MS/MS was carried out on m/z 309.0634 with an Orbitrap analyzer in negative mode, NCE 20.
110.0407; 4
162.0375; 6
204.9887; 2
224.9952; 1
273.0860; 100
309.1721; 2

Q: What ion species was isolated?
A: [M+Cl]-
Q: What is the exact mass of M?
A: 274.0940
Q: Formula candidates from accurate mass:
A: C15H15FN2S (0.0 ppm), C13H17F2O2P (+2.1 ppm), C8H19ClN2O6 (+3.0 ppm), C12H16F2N2OS (-4.2 ppm); 15 CHNOPSFCl formulas within 5 ppm
Q: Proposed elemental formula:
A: C15H15FN2S
Q: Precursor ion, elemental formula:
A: C15H15ClFN2S-
Q: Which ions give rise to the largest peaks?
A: 273.0860 C15H14FN2S-, 162.0375 C9H8NS-, 110.0407 C6H5FN-
Q: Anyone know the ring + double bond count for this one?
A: 9
Q: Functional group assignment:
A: aniline nitrogen, benzene ring, aryl fluoride
Q: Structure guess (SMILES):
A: CC(NC(=S)Nc1ccc(F)cc1)c1ccccc1
Q: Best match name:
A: N-(4-fluorophenyl)-N'-(1-phenylethyl)thiourea
